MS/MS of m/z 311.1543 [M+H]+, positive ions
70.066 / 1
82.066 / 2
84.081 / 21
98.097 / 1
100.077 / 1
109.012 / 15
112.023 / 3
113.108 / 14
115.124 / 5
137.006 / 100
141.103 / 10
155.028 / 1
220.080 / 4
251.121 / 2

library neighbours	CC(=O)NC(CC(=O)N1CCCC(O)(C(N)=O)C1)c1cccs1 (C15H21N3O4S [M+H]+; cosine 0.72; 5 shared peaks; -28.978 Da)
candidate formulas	C12H16F2N8 (+1.4 ppm), C14H22N4O2S (+2.2 ppm), C11H20F6N2O (-3.1 ppm), C14H19FN4O3 (+9.4 ppm); 29 CHNOPSFCl formulas within 10 ppm
formula	C14H22N4O2S
diagnostic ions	84.081 = tetrahydropyridinium (piperidine type)
name	{3-[3-(methylamino)piperidin-1-yl]-3-oxo-1-(thiophen-2-yl)propyl}urea
smiles	CNC1CCCN(C(=O)CC(NC(N)=O)c2cccs2)C1
instrument	Bruker timsTOF Pro 2
collision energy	40 eV
ccs	170.7
